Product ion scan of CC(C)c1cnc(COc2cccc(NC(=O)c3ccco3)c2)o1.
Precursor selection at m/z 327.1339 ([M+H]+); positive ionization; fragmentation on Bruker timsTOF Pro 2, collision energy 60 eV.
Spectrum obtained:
strong (>30%): 68.050 77.039 79.055 80.050 81.057 82.065 94.066 95.013 96.081 110.061
medium (5-30%): 67.042 69.069 84.045 93.033 124.076 125.083
CCS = 176.6
